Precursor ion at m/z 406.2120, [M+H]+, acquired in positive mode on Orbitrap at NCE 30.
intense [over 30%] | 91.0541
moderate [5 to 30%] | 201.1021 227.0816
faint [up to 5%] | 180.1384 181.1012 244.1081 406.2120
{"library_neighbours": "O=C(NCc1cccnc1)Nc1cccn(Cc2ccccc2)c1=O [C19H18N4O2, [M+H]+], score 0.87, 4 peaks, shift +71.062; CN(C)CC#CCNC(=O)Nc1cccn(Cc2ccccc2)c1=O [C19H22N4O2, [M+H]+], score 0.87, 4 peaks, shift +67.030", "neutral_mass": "405.2052", "formula": "C24H27N3O3", "fragments": "227.0816 C13H11N2O2+; 201.1021 C12H13N2O+; 91.0541 C7H7+", "smiles": "C(OCc1ccccc1)C(C)(C)NC(=O)Nc1ccc(=O)n(Cc2ccccc2)c1"}
